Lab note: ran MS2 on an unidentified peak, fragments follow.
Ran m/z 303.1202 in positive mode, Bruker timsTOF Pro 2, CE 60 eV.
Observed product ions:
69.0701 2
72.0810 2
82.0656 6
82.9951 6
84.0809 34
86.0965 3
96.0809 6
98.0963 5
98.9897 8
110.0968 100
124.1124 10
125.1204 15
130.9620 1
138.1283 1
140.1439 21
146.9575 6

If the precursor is [M+H]+, then M = 303.1202 - 1.0073 = 302.1129 Da.
Only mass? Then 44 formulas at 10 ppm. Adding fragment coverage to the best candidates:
C13H22N2O2S2 +2.2 ppm, 93%
C11H19N4O4P -4.9 ppm, 88%
C12H18N2O7 +5.0 ppm, 88%
C12H19ClN4O3 -5.4 ppm, 88%
m/z 146.9575 is explained by C13H22N2O2S2 as C4H3O2S2+; no subformula of C12H18N2O7 matches it.
Highest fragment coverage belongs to C13H22N2O2S2, which deviates by +2.2 ppm and has RDBE 4.
Here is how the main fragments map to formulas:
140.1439 C9H18N+, loss of C4H5NO2S2
125.1204 C8H15N+, loss of C5H8NO2S2
124.1124 C8H14N+, loss of C5H9NO2S2
110.0968 C7H12N+, loss of C6H11NO2S2
84.0809 C5H10N+, loss of C8H13NO2S2; tetrahydropyridinium (piperidine type)
Bond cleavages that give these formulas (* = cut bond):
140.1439 *C(C)(C)CN1CCCCC1
84.0809 *N1CCCCC1
This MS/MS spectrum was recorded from CC(C)(CN1CCCCC1)NS(=O)(=O)c1cccs1, which has the formula C13H22N2O2S2.
